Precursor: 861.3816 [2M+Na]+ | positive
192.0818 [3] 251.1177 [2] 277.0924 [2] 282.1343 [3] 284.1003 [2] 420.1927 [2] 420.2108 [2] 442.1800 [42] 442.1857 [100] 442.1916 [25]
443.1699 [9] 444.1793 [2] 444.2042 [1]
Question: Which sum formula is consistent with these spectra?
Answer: C23H25N5O3
Question: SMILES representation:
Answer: CN(C)C(=O)c1ccnc(NC(=O)C2CCOC2c2ccnn2Cc2ccccc2)c1
Question: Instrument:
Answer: Bruker timsTOF Pro 2
Question: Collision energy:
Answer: 60 eV
Question: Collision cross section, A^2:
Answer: 274.5
